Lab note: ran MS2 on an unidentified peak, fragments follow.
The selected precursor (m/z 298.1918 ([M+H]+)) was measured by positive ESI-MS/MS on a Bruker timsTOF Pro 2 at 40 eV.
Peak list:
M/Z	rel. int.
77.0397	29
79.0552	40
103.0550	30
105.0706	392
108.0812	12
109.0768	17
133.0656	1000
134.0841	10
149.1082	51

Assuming [M+H]+, what neutral mass results? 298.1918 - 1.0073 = 297.1845 Da.
How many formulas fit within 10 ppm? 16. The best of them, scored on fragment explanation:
C18H23N3O +1.4 ppm, 100%
C15H24FN3O2 -2.5 ppm, 100%
C16H28NO2P -4.2 ppm, 99%
C11H20FN9 +6.6 ppm, 100%
C15H27N3OS -10.0 ppm, 100%
Explained-intensity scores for C18H23N3O and C11H20FN9 are indistinguishable; the molecular formula is C18H23N3O (+1.4 ppm, RDBE 9).
Main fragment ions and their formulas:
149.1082 C9H13N2+, loss of C9H11NO
133.0656 C9H9O+, loss of C9H15N3
105.0706 C8H9+, loss of C10H15N3O
103.0550 C8H7+, loss of C10H17N3O
Matched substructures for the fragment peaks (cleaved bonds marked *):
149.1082 *CCCC(*)c1c(C)n[nH]c1C
133.0656 *C(=O)c1ccc(C)cc1C
105.0706 *c1ccc(C)cc1C
103.0550 *c1ccc(C)cc1C
This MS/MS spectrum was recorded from Cc1ccc(C(=O)N2CCCC2c2c(C)n[nH]c2C)c(C)c1, which has the formula C18H23N3O.
